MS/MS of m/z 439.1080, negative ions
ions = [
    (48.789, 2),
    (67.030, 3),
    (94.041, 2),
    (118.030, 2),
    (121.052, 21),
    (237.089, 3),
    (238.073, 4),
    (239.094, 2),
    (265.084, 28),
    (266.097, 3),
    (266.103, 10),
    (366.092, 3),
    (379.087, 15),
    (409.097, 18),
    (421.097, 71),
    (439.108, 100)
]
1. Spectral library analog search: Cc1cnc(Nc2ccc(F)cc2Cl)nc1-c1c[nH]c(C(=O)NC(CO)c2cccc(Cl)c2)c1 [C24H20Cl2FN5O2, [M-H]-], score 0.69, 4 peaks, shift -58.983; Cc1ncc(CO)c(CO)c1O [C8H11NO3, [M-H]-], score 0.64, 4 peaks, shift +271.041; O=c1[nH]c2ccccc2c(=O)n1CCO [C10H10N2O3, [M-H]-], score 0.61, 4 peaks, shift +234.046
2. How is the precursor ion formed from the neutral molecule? [M-H]-
3. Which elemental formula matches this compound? C21H18ClFN6O2
4. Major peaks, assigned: 421.097 C21H15ClFN6O-; 409.097 C20H15ClFN6O-; 379.087 C19H13ClFN6-; 266.103 C14H12N5O-; 265.084 C13H9N6O-; 238.073 C12H8N5O-; 237.089 C12H9N6-
5. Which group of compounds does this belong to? Organoheterocyclic compounds > Diazines > Pyrimidines and pyrimidine derivatives
6. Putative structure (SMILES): c1cn(C(CO)c2ccc(Cl)c(F)c2)c(=O)cc1-c1ccnc(Nc2ccnn2C)n1
7. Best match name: Ravoxertinib
8. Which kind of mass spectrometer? Orbitrap ID-X
9. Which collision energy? NCE 20/30/60 merged
